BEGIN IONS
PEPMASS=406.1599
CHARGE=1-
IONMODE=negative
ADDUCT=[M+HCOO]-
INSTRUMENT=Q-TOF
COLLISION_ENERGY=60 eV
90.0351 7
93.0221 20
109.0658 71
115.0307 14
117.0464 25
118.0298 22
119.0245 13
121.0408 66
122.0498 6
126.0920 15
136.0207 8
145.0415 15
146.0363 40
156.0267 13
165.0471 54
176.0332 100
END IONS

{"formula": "C16H22F3N3O3", "smiles": "N(C(=O)NCc1ccnc(OCC(F)(F)F)c1)C1CCCCC1CO"}
